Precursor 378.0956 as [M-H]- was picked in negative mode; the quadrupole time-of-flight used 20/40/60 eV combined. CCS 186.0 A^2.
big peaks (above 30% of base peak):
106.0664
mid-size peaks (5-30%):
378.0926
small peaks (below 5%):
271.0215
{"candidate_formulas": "C10H18F4N5O4P (-1.0 ppm), C17H21N3O3S2 (+1.2 ppm), C18H14FN7S (+3.5 ppm), C16H18ClN5O4 (-4.9 ppm), C11H26NO9PS (-9.8 ppm); 131 CHNOPSFCl formulas within 10 ppm", "formula": "C17H21N3O3S2", "fragments": "271.0215 C10H11N2O3S2-, 106.0664 C7H8N-", "smiles": "Cc1cnccc1CC(=O)NC1CCCN(S(=O)(=O)c2cccs2)C1", "name": "2-(3-methylpyridin-4-yl)-N-[(3R)-1-(thiophene-2-sulfonyl)piperidin-3-yl]acetamide"}
